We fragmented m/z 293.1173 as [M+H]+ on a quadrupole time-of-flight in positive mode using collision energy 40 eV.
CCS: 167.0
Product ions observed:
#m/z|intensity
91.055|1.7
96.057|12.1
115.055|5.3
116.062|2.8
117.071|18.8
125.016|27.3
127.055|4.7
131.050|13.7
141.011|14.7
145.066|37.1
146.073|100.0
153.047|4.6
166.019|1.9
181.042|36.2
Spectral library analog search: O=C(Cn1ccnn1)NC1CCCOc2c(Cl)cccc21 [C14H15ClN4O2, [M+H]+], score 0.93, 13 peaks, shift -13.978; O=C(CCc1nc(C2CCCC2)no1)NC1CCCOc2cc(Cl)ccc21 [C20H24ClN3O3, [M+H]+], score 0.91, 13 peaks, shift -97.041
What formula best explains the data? C14H17ClN4O
Which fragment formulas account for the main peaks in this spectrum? 181.042 C10H10ClO+, 145.066 C10H9O+, 141.011 C7H6ClO+, 125.016 C7H6Cl+, 117.071 C9H9+
Determine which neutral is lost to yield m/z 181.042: C4H8N4
Diagnostic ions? 125.016 = chlorobenzyl
Output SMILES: Cn1ncc(CNC2CCCOc3c(Cl)cccc32)n1
